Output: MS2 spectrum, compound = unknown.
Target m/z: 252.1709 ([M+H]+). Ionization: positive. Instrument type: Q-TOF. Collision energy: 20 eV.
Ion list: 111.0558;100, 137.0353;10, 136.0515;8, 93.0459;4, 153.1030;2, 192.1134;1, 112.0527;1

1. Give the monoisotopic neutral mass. 251.1634
2. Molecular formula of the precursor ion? C13H22N3O2+
3. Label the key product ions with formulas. 137.0353 C6H5N2O2+; 136.0515 C6H6N3O+; 111.0558 C5H7N2O+
4. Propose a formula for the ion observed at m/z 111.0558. C5H7N2O+
5. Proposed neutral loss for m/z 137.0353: C7H17N
6. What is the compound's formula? C13H21N3O2
7. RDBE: 5
8. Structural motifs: urea; pyridine
9. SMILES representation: CC(C)Oc1ncccc1NC(=O)NC(C)(C)C
